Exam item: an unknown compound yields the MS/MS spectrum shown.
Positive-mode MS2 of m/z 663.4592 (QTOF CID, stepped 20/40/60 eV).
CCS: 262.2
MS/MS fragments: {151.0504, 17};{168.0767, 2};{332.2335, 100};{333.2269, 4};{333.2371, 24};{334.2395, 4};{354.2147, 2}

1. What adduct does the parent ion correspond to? [2M+H]+
2. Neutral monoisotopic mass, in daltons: 331.2260
3. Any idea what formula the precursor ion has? C38H59N6O4+
4. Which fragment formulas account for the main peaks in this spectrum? 332.2335 C19H30N3O2+, 151.0504 C7H7N2O2+
5. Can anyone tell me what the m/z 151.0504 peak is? C7H7N2O2+
6. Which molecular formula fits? C19H29N3O2
7. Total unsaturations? 7
8. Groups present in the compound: amide, pyrazole
9. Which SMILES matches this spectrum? O=C(c1cc2n(n1)CCCO2)N1CCCCCC1C1CCCCC1
